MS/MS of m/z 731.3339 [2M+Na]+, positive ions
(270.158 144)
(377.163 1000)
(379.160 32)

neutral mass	354.1726
formula	C16H26N4O3S
name	N-(3-cyclobutylpropyl)-5-methanesulfonyl-1-methyl-1H,4H,5H,6H,7H-pyrazolo[4,3-c]pyridine-4-carboxamide
smiles	Cn1ncc2c1CCN(S(C)(=O)=O)C2C(=O)NCCCC1CCC1
instrument	Bruker timsTOF Pro 2
collision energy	60 eV
ccs	275.5
